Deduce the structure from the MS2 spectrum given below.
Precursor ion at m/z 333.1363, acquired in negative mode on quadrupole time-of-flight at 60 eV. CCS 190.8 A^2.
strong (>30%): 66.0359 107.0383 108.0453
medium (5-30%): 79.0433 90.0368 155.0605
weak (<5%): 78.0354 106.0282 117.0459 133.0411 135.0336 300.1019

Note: [M-H]- assumed; M = 333.1363 + 1.0073 = 334.1436 Da.
Of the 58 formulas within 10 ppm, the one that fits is C19H18N4O2 (+1.8 ppm, RDBE 13).
Consistent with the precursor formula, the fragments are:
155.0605 C10H7N2-, loss of C9H10N2O2
133.0411 C7H5N2O-, loss of C12H12N2O
108.0453 C6H6NO-, loss of C13H11N3O
90.0368 C6H4N-, loss of C13H13N3O2
79.0433 C5H5N-, loss of C14H12N3O2
66.0359 C4H4N-, loss of C15H13N3O2
The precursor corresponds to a C19H18N4O2 species with structure Cc1ccc(C(=O)NC(C)c2ccc(-c3cncnc3)cc2)c(=O)[nH]1.
